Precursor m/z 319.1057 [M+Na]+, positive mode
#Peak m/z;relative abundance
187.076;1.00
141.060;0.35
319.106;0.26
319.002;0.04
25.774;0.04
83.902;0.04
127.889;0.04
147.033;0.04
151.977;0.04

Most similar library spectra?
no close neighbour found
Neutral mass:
296.1161
Suggest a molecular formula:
C17H16N2O3
IHD?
11
Please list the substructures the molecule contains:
amide, methoxy, benzene ring, furan
Give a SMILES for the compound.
COc1ccccc1C(NC(=O)c1ccc[nH]1)c1ccco1
Which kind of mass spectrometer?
Bruker timsTOF Pro 2
Which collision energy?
20 eV
Collision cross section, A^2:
178.0
